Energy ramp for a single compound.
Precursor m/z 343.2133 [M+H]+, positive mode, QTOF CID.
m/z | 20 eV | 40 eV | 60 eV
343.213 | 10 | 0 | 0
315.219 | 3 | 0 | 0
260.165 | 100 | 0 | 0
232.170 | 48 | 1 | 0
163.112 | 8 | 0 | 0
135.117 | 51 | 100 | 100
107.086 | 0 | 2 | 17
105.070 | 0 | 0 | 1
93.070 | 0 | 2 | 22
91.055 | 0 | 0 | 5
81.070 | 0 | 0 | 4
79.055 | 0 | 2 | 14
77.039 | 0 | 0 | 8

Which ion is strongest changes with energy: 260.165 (C16H22NO2+) at the low end, 135.117 (C10H15+) at the high end.
1. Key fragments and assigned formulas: 260.165 C16H22NO2+; 232.170 C15H22NO+; 135.117 C10H15+; 107.086 C8H11+; 93.070 C7H9+; 79.055 C6H7+
2. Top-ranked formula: C19H26N4O2
3. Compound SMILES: O=C(Nc1cn[nH]c1)C1CCCN1C(=O)C12CC3CC(CC(C3)C1)C2
